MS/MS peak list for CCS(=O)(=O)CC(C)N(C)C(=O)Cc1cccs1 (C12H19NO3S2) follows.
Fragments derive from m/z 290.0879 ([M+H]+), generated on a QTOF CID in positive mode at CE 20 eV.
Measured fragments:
**abundant** 166.0901 [C6H16NO2S+]
**less abundant** 97.0110 [C5H5S+],196.0792 [C10H14NOS+]
**low abundance** 290.0883 [C12H20NO3S2+]
Ion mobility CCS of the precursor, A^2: 160.8
